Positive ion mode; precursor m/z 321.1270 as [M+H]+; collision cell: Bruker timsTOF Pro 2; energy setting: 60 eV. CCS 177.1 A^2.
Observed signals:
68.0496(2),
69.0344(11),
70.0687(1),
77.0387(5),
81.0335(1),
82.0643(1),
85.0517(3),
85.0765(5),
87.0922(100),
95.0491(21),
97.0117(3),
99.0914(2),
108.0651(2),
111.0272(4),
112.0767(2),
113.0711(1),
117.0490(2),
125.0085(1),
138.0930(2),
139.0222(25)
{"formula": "C16H20N2O3S", "smiles": "O=C(CSc1ccc(O)cc1)N1CCN(C(=O)C2CC2)CC1"}
